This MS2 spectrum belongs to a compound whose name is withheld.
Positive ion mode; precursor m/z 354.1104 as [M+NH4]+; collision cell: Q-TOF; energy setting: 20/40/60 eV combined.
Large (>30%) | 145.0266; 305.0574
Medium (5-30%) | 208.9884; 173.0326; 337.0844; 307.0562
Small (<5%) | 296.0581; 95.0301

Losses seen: H3N (ammonia from the adduct) to 337.0844
What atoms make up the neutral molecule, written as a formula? C13H15F3N2O3S
Which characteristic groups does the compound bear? methoxy, nitrile, sulfonamide, benzene ring, trifluoromethyl
What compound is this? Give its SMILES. COCCN(CCC#N)S(=O)(=O)c1cccc(C(F)(F)F)c1
